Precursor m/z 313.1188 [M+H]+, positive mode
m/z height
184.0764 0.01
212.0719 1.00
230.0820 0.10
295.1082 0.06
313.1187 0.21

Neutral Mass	312.1110
Candidate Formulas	C17H16N2O4 (+1.7 ppm), C9H20N4O6S (+3.7 ppm), C13H20F3O3P (+4.2 ppm), C12H17ClN6O2 (+4.4 ppm); 53 CHNOPSFCl formulas within 10 ppm
Formula	C17H16N2O4
Smiles	O=C(NC1(C(=O)O)CC1)c1cccc(OCc2cccnc2)c1
Instrument	Bruker timsTOF Pro 2
Collision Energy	20 eV
Ccs	165.3
